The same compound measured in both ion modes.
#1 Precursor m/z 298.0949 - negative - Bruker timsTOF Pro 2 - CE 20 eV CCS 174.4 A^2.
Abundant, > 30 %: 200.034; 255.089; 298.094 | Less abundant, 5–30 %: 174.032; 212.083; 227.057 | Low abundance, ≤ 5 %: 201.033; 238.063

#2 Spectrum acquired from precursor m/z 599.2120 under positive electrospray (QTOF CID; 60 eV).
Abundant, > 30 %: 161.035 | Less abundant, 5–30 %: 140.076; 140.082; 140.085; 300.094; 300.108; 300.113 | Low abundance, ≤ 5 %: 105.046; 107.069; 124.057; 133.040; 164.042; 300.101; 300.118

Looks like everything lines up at 299.1022 from 298.0949 as [M-H]-, 299.1024 from 599.2120 as [2M+H]+ neutral.
Formula	C14H13N5O3
Fragments	from the [M-H]- precursor, 255.089 C13H11N4O2-; 238.063 C13H8N3O2-; 227.057 C11H7N4O2-
Name	4-[3-(6-oxopiperidin-3-yl)-1,2,4-oxadiazol-5-yl]-2,3-dihydro-1H-1,3-benzodiazol-2-one
Smiles	O=C1CCC(c2noc(-c3cccc4[nH]c(=O)[nH]c34)n2)CN1
